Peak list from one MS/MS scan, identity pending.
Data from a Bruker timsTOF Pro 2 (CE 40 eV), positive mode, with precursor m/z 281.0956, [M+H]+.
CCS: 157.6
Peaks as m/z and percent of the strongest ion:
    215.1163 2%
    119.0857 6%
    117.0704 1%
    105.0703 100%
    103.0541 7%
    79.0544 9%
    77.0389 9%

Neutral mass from [M+H]+: 281.0956 - 1.0073 = 280.0883 Da.
formula_candidates=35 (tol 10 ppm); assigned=C13H16N2O3S; error=+0.6 ppm; rdbe=7
Fragment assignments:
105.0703 C8H9+, loss of C5H8N2O3S
103.0541 C8H7+, loss of C5H10N2O3S
79.0544 C6H7+, loss of C7H10N2O3S
77.0389 C6H5+, loss of C7H12N2O3S; phenyl
Substructures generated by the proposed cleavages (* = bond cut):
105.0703 *Cc1cccc(C)c1
103.0541 *Cc1cccc(C)c1
79.0544 *c1cccc(*)c1
77.0389 *c1cccc(*)c1
The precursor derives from 2-ethyl-5-{[(3-methylphenyl)methanesulfonyl]methyl}-1,3,4-oxadiazole (C13H16N2O3S), SMILES CCc1nnc(CS(=O)(=O)Cc2cccc(C)c2)o1.
